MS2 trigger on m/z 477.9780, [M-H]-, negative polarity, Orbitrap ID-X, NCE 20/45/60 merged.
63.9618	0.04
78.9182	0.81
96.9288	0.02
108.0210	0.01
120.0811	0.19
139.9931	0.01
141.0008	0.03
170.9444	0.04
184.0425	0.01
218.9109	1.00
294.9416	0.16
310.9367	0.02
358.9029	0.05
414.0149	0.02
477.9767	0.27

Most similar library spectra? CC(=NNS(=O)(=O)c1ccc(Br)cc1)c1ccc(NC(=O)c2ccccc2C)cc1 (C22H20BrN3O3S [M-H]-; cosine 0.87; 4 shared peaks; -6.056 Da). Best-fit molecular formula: C20H18BrNO4S2. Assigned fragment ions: 218.9109 C6H4BrO2S-; 120.0811 C8H10N-; 78.9182 Br-. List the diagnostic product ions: 78.9182 = bromide. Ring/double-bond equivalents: 12. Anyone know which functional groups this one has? sulfone, aniline nitrogen, sulfonamide, benzene ring, aryl bromide. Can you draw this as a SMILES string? Cc1ccc(NS(=O)(=O)c2cccc(S(=O)(=O)c3ccc(Br)cc3)c2)c(C)c1. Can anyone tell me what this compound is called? 3-[(4-bromophenyl)sulfonyl]-N-(2,4-dimethylphenyl)benzenesulfonamide.
